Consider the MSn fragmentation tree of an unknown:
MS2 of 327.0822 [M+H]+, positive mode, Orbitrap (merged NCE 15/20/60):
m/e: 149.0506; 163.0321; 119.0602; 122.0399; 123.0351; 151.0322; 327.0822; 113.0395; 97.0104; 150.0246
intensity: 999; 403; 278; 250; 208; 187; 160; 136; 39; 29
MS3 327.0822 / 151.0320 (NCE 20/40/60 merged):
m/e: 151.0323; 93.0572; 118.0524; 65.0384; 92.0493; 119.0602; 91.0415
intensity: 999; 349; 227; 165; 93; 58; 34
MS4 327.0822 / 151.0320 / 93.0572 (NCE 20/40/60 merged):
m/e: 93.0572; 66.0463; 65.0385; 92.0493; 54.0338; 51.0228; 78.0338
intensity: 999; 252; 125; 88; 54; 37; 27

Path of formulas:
C15H12FN6S+, minus C8H5FN4 gives C7H7N2S+
Best-fit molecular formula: C15H11FN6S
Which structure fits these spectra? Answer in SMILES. Fc1ccc(-n2nnnc2CSc2nc3ccccc3[nH]2)cc1
So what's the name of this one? 1H-benzimidazol-2-yl [1-(4-fluorophenyl)-1H-tetraazol-5-yl]methyl sulfide
